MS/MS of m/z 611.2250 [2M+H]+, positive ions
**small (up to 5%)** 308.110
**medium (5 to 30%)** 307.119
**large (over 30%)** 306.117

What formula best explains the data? C16H19NO3S
What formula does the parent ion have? C32H39N2O6S2+
Which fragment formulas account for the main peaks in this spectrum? 306.117 C16H20NO3S+
MS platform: Bruker timsTOF Pro 2
Collision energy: 20 eV
CCS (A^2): 235.1
